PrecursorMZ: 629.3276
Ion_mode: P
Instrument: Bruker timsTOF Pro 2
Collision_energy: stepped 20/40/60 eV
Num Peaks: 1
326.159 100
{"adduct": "[2M+Na]+", "neutral_mass": "303.1695", "formula": "C15H21N5O2", "fragments": "326.159 C15H21N5NaO2+"}
